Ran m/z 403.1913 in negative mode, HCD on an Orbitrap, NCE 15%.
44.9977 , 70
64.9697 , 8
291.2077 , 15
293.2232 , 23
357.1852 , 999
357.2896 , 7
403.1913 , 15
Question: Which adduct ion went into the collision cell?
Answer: [M+HCOO]-
Question: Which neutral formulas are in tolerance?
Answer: C17H27F5O2 (-0.1 ppm), C16H28FN4O2P (-0.8 ppm), C17H30N2O4S (+1.3 ppm), C11H31N6O3PS (+4.2 ppm); 25 CHNOPSFCl formulas within 5 ppm
Question: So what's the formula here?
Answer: C17H30N2O4S
Question: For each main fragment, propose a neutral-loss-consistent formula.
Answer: 357.1852 C17H29N2O4S-
Question: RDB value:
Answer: 4
Question: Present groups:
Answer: amide; sulfone
Question: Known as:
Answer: 2-acetyl-5,5-dioxo-N-(2,4,4-trimethylpentan-2-yl)-5lambda6-thia-2-azaspiro[3.4]octane-8-carboxamide
Question: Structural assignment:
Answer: CC(=O)N1CC2(C1)C(C(=O)NC(C)(C)CC(C)(C)C)CCS2(=O)=O
